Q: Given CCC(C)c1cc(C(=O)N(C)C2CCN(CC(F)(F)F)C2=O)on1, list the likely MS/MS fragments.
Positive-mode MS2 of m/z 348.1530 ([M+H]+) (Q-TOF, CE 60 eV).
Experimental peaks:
68.0133 | 25% "C3H2NO+"
70.0657 | 4% "C4H8N+"
84.0448 | 5% "C4H6NO+"
92.0311 | 67% "C3H4F2N+"
110.0211 | 4% "C3H3F3N+"
112.0376 | 100% "C3H5F3N+"
124.0770 | 2%
140.1078 | 9%
